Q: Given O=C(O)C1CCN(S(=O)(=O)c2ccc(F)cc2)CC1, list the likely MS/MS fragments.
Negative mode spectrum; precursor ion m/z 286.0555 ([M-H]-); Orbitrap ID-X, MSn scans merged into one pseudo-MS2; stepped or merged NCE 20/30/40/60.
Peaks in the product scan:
{"m_z": [75.0238, 79.9810, 95.0301, 110.0411, 158.9918, 174.0026, 242.0650, 286.0546],
 "abundance": [27, 17, 100, 47, 41, 50, 40, 17],
 "ion": ["C6H3-", "H2NO2S-", "C6H4F-", "", "C6H4FO2S-", "C6H5FNO2S-", "C11H13FNO2S-", "C12H13FNO4S-"]}
